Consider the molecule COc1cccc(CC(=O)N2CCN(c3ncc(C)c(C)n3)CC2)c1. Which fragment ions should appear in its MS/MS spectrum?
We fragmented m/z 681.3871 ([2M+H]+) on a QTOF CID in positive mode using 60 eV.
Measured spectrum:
> 30 %: 193.145,341.198
5–30 %: 150.103,191.129
≤ 5 %: 121.066,192.102
